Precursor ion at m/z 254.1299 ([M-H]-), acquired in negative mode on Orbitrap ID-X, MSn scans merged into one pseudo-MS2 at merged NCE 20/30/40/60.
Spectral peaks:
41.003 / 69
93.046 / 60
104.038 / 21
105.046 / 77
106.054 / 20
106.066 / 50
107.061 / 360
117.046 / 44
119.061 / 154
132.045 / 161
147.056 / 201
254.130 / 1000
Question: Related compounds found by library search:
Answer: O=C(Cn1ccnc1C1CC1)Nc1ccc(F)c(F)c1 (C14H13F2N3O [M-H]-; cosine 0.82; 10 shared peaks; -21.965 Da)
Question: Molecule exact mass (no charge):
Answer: 255.1372
Question: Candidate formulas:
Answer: C15H17N3O (+0.1 ppm), C7H19ClFN7 (-1.1 ppm), C7H21N5O3S (+2.6 ppm), C12H18FN3O2 (-4.4 ppm)
Question: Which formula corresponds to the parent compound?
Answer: C15H17N3O
Question: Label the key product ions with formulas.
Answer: 147.056 C8H7N2O-; 132.045 C8H6NO-; 119.061 C7H7N2-; 107.061 C6H7N2-; 106.066 C7H8N-; 105.046 C6H5N2-; 93.046 C5H5N2-; 41.003 C2HO-
Question: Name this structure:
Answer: 2-(2-cyclopropyl-1H-imidazol-1-yl)-N-(2-methylphenyl)acetamide
Question: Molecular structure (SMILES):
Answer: Cc1ccccc1NC(=O)Cn1ccnc1C1CC1
